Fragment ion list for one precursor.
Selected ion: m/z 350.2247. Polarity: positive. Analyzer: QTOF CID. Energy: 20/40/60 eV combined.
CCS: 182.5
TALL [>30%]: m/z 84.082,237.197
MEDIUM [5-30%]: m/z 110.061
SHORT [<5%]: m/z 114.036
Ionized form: [M+H]+. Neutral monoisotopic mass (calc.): 349.2166. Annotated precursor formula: C19H29FN3O2+. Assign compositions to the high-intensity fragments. 114.036 C5H5FNO+, 84.082 C5H10N+. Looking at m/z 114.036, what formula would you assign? C5H5FNO+. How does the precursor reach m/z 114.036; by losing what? C14H24N2O. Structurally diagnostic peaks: 84.082 = tetrahydropyridinium (piperidine type). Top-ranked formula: C19H28FN3O2. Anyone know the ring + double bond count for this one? 7. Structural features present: urea, pyridine, piperidine, aryl fluoride. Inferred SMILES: C1CCC(CNC(=O)N2CCC(Oc3ncccc3F)CC2)CC1C. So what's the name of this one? 4-[(3-fluoropyridin-2-yl)oxy]-N-[(3-methylcyclohexyl)methyl]piperidine-1-carboxamide.
